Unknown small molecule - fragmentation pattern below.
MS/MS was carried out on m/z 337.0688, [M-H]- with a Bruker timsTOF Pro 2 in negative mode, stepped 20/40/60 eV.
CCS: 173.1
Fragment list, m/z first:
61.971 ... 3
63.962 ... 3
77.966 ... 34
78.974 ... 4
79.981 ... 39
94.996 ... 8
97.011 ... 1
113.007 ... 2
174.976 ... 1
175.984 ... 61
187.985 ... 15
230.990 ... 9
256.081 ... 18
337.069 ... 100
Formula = C15H18N2O3S2
Name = 2-(4-methylphenyl)-N-[2-(5-sulfamoylthiophen-2-yl)ethyl]acetamide
Smiles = Cc1ccc(CC(=O)NCCc2ccc(S(N)(=O)=O)s2)cc1
